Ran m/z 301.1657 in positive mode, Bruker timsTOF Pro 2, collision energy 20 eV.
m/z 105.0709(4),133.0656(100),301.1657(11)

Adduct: [M+H]+
Neutral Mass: 300.1586
Candidate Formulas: C12H25FO7 (0.0 ppm), C16H20N4O2 (-0.7 ppm), C16H28OS2 (+0.9 ppm), C9H17FN10O (+4.5 ppm), C13H26F2O3S (+4.5 ppm); 27 CHNOPSFCl formulas within 10 ppm
Formula: C16H20N4O2
Fragments: 133.0656 C9H9O+, 105.0709 C8H9+
Smiles: c1ccc(C)c(C)c1C(=O)N1CCC(c2nc(=O)[nH][nH]2)CC1
